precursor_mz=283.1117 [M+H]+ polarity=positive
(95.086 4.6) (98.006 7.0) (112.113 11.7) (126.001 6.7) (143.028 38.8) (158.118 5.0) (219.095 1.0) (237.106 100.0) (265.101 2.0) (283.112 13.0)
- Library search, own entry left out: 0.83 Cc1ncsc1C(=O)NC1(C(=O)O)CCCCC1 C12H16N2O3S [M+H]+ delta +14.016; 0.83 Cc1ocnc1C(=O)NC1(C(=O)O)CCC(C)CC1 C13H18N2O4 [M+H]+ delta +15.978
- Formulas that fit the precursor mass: C13H16ClFN4 (-1.2 ppm), C10H19FN2O4S (-1.9 ppm), C13H18N2O3S (+2.2 ppm), C11H20FO5P (+4.2 ppm); 30 CHNOPSFCl formulas within 10 ppm
- Molecular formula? C13H18N2O3S
- What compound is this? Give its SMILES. O=C(Cc1cscn1)NC(C(=O)O)C1CCCCC1
- Which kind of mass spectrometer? Bruker timsTOF Pro 2
- Collision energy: 20 eV
- CCS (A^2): 170.1
